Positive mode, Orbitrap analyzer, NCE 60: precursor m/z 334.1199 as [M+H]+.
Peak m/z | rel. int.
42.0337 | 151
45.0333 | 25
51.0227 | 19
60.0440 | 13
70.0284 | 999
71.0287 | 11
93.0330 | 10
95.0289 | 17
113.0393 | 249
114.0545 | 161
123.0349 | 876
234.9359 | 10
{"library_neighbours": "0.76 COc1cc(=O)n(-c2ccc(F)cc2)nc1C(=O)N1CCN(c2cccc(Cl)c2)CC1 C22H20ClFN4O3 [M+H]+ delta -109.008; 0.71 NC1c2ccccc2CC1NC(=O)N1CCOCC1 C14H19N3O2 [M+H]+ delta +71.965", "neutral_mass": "333.1125", "formula": "C16H16FN3O4", "fragments": "114.0545 C5H8NO2+, 70.0284 C3H4NO+, 42.0337 C2H4N+", "smiles": "COc1cc(=O)n(-c2ccc(F)cc2)nc1C(=O)N1CCOCC1"}
